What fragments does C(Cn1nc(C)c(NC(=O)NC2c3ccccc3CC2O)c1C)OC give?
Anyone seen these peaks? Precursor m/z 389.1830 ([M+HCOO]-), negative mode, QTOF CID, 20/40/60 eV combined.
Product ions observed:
130.067:100[C9H8N-] 136.087:6[C7H10N3-] 146.058:2 146.062:11[C9H8NO-] 148.077:55[C9H10NO-] 162.064:3 174.055:46[C10H8NO2-] 194.091:3[C9H12N3O2-] 325.168:63[C18H21N4O2-] 325.179:10 326.192:3 343.176:64[C18H23N4O3-] 343.187:20
Collision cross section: 200.0
